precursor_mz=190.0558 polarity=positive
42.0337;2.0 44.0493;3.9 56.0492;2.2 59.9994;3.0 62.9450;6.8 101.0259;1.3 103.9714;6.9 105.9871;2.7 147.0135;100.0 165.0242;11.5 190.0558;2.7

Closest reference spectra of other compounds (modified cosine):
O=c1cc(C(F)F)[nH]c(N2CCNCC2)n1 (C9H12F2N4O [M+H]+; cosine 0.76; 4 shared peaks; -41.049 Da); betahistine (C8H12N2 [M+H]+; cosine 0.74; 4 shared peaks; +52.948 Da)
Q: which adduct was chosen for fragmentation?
[M+H]+
Enter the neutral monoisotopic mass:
189.0490
Formula:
C6H12N3PS
Structure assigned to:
thiotepa
Give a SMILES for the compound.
S=P(N1CC1)(N1CC1)N1CC1
MS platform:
Orbitrap ID-X
Which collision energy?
20% (normalized)
